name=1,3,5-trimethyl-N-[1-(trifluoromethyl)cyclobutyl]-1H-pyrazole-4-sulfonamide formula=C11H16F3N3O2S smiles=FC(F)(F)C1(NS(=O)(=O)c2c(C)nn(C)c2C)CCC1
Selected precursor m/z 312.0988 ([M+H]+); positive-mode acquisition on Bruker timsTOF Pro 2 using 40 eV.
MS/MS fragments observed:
           n           mz    rel. int.   annotation
           1      82.0656            2
           2      94.0650            3       C6H8N+
           3      95.0607            4      C5H7N2+
           4     103.0357            3      C5H5F2+
           5     109.0762           20      C6H9N2+
           6     110.0841          100     C6H10N2+
           7     111.0915           27     C6H11N2+
           8     125.0709            9
           9     155.0276            2    C6H7N2OS+
          10     173.0383           10   C6H9N2O2S+
          11     190.0649            4  C6H12N3O2S+
          12     284.0684            7 C9H13F3N3O2S+
          13     312.0983           13 C11H17F3N3O2S+
Ion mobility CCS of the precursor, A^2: 161.0
